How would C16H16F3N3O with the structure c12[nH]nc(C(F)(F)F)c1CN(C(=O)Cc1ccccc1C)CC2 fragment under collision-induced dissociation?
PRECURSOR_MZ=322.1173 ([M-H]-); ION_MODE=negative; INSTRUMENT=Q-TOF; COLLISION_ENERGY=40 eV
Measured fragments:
S, above 30% of base peak: 161.034 [C6H4F3N2-]. M, 5-30%: 190.059 [C7H7F3N3-],163.048 [C6H6F3N2-]. W, below 5%: 169.046,151.031,143.042 [C6H5F2N2-],141.027 [C6H3F2N2-],93.014.
CCS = 183.6
